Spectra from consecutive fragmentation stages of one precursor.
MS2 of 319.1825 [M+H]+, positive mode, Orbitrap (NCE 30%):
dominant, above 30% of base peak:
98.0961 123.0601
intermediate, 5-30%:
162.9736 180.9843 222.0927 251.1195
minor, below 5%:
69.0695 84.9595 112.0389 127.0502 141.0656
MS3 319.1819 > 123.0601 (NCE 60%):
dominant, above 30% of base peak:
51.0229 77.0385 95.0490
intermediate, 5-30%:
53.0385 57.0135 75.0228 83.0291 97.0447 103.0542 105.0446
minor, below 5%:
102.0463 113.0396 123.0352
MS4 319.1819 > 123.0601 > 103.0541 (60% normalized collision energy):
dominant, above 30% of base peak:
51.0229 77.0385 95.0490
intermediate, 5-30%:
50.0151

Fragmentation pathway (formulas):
C18H24FN2O2+ -(C10H16N2O2)-> C8H8F+ -(FH)-> C8H7+
Proposed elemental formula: C18H23FN2O2. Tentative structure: Cc1cccc(F)c1CNC(=O)C1CC(=O)N(C2CCCC2)C1.
